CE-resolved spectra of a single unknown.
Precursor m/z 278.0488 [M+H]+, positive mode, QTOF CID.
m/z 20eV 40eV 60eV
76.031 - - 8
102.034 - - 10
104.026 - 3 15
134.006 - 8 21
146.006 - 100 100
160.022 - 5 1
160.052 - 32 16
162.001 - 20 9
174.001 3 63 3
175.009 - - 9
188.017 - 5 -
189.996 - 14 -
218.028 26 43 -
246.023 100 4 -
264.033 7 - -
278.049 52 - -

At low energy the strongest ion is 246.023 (C12H8NO3S+), but at high energy 146.006 (C8H4NS+) outgrows it.
MS2 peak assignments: 246.023 C12H8NO3S+, 218.028 C11H8NO2S+, 189.996 C9H4NO2S+, 174.001 C9H4NOS+, 162.001 C8H4NOS+, 146.006 C8H4NS+, 104.026 C7H4O+. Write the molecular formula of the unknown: C13H11NO4S. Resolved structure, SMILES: O1CCOc2cc(-c3csc(C(=O)OC)n3)ccc21.
